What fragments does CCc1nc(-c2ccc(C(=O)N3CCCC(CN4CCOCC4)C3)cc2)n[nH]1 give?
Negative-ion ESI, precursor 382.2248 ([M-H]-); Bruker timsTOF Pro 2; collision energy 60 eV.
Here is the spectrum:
major [30-100%]: 171.0802, 227.0940, 241.1092, 281.1412
moderate [5-30%]: 185.0954, 253.1088, 295.1578, 382.2234
Collision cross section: 200.4
